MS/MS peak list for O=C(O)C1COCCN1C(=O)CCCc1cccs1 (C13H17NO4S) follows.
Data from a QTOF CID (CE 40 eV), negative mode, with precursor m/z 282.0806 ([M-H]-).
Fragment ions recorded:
medium: 96.0039 / 125.0432 / 130.0514. tall: 97.0127 / 169.0334.
